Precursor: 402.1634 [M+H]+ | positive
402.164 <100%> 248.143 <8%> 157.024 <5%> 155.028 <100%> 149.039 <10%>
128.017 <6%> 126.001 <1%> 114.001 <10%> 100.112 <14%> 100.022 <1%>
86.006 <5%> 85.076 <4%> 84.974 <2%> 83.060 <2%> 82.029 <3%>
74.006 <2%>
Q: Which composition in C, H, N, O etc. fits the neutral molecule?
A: C16H27N5O3S2
Q: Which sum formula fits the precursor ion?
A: C16H28N5O3S2+
Q: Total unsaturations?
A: 6
Q: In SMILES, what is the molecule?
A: s1nc(C)c(C(=O)N2CCN(S(=O)(=O)N3CCCCCC3)CC2)c1NC
Q: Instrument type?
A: Bruker timsTOF Pro 2
Q: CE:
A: stepped 20/40/60 eV
Q: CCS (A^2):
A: 189.1
